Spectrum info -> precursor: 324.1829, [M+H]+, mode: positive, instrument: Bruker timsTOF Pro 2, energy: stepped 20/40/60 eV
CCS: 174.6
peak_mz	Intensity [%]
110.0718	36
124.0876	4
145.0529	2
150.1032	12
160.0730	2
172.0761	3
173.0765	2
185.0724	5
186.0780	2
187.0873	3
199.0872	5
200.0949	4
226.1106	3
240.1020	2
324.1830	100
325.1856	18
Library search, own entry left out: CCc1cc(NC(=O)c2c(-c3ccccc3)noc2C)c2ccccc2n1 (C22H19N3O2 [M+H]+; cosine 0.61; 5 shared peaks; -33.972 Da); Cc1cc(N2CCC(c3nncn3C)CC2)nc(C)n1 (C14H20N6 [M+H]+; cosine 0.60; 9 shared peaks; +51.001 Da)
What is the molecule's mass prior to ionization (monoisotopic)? 323.1746
Which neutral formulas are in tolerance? C15H30FNOS2 (+1.0 ppm), C18H21N5O (+3.1 ppm), C14H26FNO6 (+3.7 ppm), C12H23F2N5O3 (-3.9 ppm); 21 CHNOPSFCl formulas within 10 ppm
Predicted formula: C18H21N5O
The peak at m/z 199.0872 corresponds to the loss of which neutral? C6H11N3
What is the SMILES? COc1cccc2c(N3CCC(c4nncn4C)CC3)ccnc12
